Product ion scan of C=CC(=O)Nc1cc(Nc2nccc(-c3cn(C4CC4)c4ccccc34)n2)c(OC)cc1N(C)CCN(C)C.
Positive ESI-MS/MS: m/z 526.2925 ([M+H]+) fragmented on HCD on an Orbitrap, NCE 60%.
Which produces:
MAJOR (over 30%): 72.0804
MODERATE (5 to 30%): 70.0648
MINOR (up to 5%): 56.0492 / 44.0493
